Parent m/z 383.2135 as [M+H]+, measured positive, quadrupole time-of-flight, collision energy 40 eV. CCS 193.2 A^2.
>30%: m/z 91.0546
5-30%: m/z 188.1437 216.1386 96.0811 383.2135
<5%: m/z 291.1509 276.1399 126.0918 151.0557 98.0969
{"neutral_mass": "382.2057", "formula": "C23H27FN2O2", "groups": "amide, tertiary amine, benzene ring, piperidine, aryl fluoride", "smiles": "CC1(C(=O)NC2COc3ccc(F)cc3C2)CCN(Cc2ccccc2)CC1"}
